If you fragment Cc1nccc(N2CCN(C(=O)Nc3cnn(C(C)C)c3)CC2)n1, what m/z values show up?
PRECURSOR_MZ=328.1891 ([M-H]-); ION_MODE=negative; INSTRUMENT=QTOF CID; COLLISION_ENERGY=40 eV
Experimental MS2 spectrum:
93.0457 3, 95.0617 3, 108.0204 5, 108.0571 100, 122.0724 14, 134.0726 3, 148.0878 4, 177.1146 69
CCS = 202.8
